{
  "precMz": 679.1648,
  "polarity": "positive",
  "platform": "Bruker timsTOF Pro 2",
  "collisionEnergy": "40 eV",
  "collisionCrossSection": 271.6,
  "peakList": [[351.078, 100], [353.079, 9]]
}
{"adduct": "[2M+Na]+", "formula": "C17H16N2O3S", "fragments": "351.078 C17H16N2NaO3S+"}
